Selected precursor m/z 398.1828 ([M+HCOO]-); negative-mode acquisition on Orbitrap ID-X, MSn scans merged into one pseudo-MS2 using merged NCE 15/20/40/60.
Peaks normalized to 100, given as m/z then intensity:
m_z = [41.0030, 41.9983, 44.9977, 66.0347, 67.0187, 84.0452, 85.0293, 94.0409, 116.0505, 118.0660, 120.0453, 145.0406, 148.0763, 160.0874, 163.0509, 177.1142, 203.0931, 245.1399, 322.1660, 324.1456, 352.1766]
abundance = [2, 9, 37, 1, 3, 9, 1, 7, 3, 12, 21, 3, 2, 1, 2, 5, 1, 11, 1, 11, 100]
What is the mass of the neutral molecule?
353.1852
The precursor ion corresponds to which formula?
C20H24N5O4-
Fragment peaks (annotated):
352.1766 C19H22N5O2-, 324.1456 C17H18N5O2-, 245.1399 C13H17N4O-, 120.0453 C7H6NO-, 118.0660 C8H8N-
Which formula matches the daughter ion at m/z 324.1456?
C17H18N5O2-
Neutral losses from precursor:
CH2O2 (formic acid from the adduct) to 352.1766
Diagnostic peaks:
41.9983 = cyanate
Candidate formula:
C19H23N5O2
Unsaturation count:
11
What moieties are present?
amide; pyridine; piperidine
SMILES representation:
O=C(NC1CCCN(c2cccnn2)C1)C1CCOC1c1cccnc1
